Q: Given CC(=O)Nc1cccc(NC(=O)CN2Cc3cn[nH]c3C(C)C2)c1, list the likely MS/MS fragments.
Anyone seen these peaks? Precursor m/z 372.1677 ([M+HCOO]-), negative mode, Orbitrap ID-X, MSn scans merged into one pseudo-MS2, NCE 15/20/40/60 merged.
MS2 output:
44.998=15 / 107.062=56 C6H7N2- / 133.041=17 C7H5N2O- / 149.072=28 C8H9N2O- / 150.104=9 C8H12N3- / 164.083=12 C8H10N3O- / 175.051=24 C9H7N2O2- / 176.083=10 C9H10N3O- / 206.093=19 C10H12N3O2- / 218.093=7 C11H12N3O2- / 284.151=21 C15H18N5O- / 326.162=100 C17H20N5O2-
